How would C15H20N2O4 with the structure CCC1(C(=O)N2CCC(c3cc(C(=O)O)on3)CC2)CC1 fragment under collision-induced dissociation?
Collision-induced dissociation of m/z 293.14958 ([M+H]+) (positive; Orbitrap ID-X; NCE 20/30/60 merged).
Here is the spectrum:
minor at m/z 67.05391 [C5H7+], 180.06524 [C9H10NO3+], 197.09181 [C9H13N2O3+], 223.07136 [C10H11N2O4+].
intermediate at m/z 41.03844 [C3H5+], 293.14955 [C15H21N2O4+].
dominant at m/z 69.06953 [C5H9+], 97.06446 [C6H9O+].
